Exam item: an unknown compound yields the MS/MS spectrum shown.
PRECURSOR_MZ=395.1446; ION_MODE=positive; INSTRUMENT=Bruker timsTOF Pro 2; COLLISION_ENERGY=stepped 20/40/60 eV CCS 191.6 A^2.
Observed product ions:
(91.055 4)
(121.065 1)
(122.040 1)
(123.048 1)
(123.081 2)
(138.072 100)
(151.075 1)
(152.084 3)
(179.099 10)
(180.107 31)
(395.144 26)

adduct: [M+H]+
fragments: 179.099 C10H12FN2+, 138.072 C8H9FN+, 91.055 C7H7+
formula: C19H23FN2O4S
groups: methoxy; aniline nitrogen; sulfonamide; benzene ring; piperazine; aryl fluoride
smiles: COc1cc(S(=O)(=O)N2CCN(c3ccc(F)cc3)CC2)c(OC)cc1C
